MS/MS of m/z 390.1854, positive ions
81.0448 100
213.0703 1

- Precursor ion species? [M+H]+
- Which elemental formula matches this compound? C20H27N3O3S
- Which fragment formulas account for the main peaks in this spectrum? 81.0448 C4H5N2+
- Best-matching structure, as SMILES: CC1(n2cc(CNCC3CCOC3c3ccccc3)cn2)CCS(=O)(=O)C1
- Which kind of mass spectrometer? Bruker timsTOF Pro 2
- Energy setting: 60 eV
- CCS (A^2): 189.3
